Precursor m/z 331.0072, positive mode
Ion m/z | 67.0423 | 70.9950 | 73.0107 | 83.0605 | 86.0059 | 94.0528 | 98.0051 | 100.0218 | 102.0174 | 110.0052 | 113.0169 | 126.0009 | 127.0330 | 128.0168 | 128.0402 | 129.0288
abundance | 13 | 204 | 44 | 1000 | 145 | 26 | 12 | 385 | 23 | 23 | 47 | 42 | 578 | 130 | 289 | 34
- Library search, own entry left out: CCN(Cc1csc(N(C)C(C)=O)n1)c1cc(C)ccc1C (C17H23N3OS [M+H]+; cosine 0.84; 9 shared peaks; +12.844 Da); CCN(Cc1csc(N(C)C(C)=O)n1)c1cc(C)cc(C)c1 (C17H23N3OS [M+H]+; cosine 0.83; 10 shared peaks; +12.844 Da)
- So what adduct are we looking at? [M+H]+
- What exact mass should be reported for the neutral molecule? 329.9997
- Molecular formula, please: C13H12Cl2N2O2S
- IHD? 8
- Propose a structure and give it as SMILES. CC(=O)N(C)c1nc(COc2ccc(Cl)c(Cl)c2)cs1
- Which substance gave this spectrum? N-{4-[(3,4-dichlorophenoxy)methyl]-1,3-thiazol-2-yl}-N-methylacetamide
- Which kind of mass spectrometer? Bruker timsTOF Pro 2
- Which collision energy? 60 eV
- CCS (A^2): 173.2
